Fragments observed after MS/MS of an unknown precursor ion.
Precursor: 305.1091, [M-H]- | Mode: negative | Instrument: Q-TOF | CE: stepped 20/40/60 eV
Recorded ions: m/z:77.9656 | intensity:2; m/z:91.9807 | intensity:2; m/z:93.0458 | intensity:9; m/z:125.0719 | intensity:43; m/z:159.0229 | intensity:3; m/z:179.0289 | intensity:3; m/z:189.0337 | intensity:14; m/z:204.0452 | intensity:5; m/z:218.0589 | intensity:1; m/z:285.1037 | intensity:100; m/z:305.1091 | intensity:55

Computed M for [M-H]-: 305.1091 + 1.0073 = 306.1164
Taking C11H19FN4O3S from the 44 candidates at 10 ppm (+0.6 ppm error, RDBE 4).
Here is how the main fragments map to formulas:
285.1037 C11H17N4O3S-, loss of hydrogen fluoride (FH)
204.0452 C6H10N3O3S-, loss of C5H8FN
189.0337 C6H9N2O3S-, loss of C5H9FN2
125.0719 C6H9N2O-, loss of C5H9FN2O2S
93.0458 C5H5N2-, loss of C6H13FN2O3S
Substructure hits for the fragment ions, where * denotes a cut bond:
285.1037 *C1CNC(CNS(=O)(=O)c2cnn(CCOC)c2)C1
204.0452 *NS(=O)(=O)c1cnn(CCOC)c1
189.0337 *S(=O)(=O)c1cnn(CCOC)c1
125.0719 *c1cnn(CCOC)c1
Annotated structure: N-{[(2S,4S)-4-fluoropyrrolidin-2-yl]methyl}-1-(2-methoxyethyl)-1H-pyrazole-4-sulfonamide (C11H19FN4O3S), COCCn1cc(S(=O)(=O)NCC2CC(F)CN2)cn1
